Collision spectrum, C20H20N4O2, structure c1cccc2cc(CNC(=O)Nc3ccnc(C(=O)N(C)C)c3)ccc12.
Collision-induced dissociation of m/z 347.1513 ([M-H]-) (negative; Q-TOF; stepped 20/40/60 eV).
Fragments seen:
**intense** 164.0830
**moderate** 93.0458,149.0591
**faint** 92.0378,347.1518
